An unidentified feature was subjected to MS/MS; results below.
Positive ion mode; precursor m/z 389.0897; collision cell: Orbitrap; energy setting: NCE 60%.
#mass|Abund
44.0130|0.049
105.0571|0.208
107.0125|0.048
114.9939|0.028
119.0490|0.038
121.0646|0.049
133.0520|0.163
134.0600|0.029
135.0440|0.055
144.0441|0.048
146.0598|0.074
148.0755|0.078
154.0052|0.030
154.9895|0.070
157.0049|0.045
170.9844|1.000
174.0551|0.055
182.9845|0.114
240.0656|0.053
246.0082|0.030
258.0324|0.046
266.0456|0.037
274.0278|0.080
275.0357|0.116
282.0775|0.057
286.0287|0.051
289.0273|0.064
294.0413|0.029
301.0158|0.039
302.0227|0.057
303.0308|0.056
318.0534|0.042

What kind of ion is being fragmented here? [M+H]+. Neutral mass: 388.0826. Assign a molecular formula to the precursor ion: C19H18ClN2O5+. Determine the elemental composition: C19H17ClN2O5. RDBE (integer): 12. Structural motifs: amide; phenol; methoxy; benzene ring; aryl chloride. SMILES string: CCNC(=O)c1noc(-c2cc(Cl)c(O)cc2O)c1-c1ccc(OC)cc1.
